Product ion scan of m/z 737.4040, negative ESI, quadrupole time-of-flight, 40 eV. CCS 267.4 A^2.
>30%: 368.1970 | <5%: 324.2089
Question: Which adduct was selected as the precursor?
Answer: [2M-H]-
Question: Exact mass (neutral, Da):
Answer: 369.2052
Question: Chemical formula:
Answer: C21H27N3O3
Question: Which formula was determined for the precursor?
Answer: C42H53N6O6-
Question: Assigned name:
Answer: 3-(1-{4-[cyclopropyl(propyl)carbamoyl]phenyl}-3,5-dimethyl-1H-pyrazol-4-yl)propanoic acid
Question: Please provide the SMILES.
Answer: CCCN(C(=O)c1ccc(-n2nc(C)c(CCC(=O)O)c2C)cc1)C1CC1
